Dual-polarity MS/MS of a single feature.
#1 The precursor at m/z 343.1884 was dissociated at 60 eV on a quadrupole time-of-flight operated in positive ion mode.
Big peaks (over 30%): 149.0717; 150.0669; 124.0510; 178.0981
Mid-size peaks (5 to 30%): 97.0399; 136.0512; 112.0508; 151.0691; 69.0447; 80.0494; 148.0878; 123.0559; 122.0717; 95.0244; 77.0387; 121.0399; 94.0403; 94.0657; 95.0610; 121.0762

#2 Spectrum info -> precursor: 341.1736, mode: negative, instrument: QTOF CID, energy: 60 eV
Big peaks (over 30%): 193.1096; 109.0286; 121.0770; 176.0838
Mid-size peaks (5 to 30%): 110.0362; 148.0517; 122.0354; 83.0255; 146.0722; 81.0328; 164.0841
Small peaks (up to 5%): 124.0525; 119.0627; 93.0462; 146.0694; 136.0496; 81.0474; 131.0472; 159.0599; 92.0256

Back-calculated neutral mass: 342.1811 from 343.1884 as [M+H]+, 342.1809 from 341.1736 as [M-H]-.
1. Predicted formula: C17H22N6O2
2. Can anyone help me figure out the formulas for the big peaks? from the [M+H]+ precursor, 178.0981 C9H12N3O+; 150.0669 C7H8N3O+; 149.0717 C8H9N2O+; 124.0510 C5H6N3O+; 97.0399 C4H5N2O+
3. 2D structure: c1(=O)[nH]ccnc1N1CCCC(NC(=O)c2[nH]nc3c2CCCC3)C1
